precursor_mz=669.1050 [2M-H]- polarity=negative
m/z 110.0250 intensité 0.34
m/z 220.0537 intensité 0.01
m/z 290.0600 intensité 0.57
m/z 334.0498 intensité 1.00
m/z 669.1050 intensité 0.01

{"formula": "C16H14ClNO5", "fragments": "334.0498 C16H13ClNO5-, 290.0600 C15H13ClNO3-, 110.0250 C5H4NO2-", "smiles": "O=C(O)c1coc(C(=O)NC2CCOC2c2ccc(Cl)cc2)c1", "name": "5-{[2-(4-chlorophenyl)oxolan-3-yl]carbamoyl}furan-3-carboxylic acid", "instrument": "Bruker timsTOF Pro 2", "collision_energy": "20/40/60 eV combined", "ccs": "265.2"}
